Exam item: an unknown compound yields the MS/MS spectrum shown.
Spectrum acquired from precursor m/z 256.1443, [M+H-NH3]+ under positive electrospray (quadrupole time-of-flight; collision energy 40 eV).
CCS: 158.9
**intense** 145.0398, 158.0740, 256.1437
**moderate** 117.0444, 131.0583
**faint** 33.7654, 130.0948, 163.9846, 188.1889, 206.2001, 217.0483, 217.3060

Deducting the [M+H-NH3]+ adduct from the precursor gives 256.1443 + 16.0193 = 272.1636 Da.
10 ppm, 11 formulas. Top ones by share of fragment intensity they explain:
C15H20N4O -0.5 ppm, 87%
C7H22ClFN8 -1.6 ppm, 62%
C13H25N2O2P -6.6 ppm, 83%
C14H25ClN2O -7.2 ppm, 83%
Checked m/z 117.0444 again - fits C7H5N2+ under C15H20N4O, nothing fits under C13H25N2O2P.
Most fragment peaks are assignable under C15H20N4O, so it is kept (-0.5 ppm, RDBE 8).
Explained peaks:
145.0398 C8H5N2O+, loss of C7H13N
117.0444 C7H5N2+, loss of C8H13NO
Cleaved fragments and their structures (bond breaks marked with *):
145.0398 *C(=O)c1ccc2nccn2c1
117.0444 *c1ccc2nccn2c1
Identified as CC1CCCN(C(=O)c2ccc3nccn3c2)C1CN (molecular formula C15H20N4O).
